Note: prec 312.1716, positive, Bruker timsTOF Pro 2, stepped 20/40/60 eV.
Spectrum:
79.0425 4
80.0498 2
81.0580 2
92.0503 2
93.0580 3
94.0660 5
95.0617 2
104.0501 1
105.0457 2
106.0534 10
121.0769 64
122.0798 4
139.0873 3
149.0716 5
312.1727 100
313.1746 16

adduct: [M+H]+
formula: C18H21N3O2
rdbe: 10
groups: amide; aniline nitrogen; benzene ring; pyridine
smiles: CCC1CN(C(=O)c2cc(N(C)C)ccn2)c2ccccc2O1
